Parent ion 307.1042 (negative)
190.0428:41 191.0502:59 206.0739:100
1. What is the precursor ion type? [M-H]-
2. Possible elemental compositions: C14H17FN4OS (+2.5 ppm), C19H14F2N2 (-3.3 ppm), C12H19F2N2O3P (+4.4 ppm); 42 CHNOPSFCl formulas within 10 ppm
3. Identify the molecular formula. C14H17FN4OS
4. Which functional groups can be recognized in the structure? amide, aniline nitrogen, benzene ring, aryl fluoride
5. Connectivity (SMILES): CC(C)c1nnc(NC(=O)c2ccc(N(C)C)c(F)c2)s1
6. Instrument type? Bruker timsTOF Pro 2
7. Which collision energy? 40 eV
8. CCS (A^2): 178.7
